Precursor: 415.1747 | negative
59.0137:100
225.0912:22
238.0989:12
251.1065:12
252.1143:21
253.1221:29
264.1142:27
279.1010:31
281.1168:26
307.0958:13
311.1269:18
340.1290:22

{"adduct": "[M-H]-", "formula": "C23H28O7", "fragments": "340.1290 C20H20O5-, 281.1168 C18H17O3-, 279.1010 C18H15O3-, 264.1142 C18H16O2-, 253.1221 C17H17O2-, 252.1143 C17H16O2-, 225.0912 C15H13O2-, 59.0137 C2H3O2-", "class": "Lipids and lipid-like molecules > Steroids and steroid derivatives", "np_class": "Terpenoids / Diterpenoids / Abeoabietane diterpenoids", "smiles": "COC(=O)C1(C)C(=O)C=CC2(C)c3c(O)cc(C(C)C)cc3C(O)C(OC(C)=O)C12", "instrument": "Orbitrap ID-X", "collision_energy": "NCE 60"}
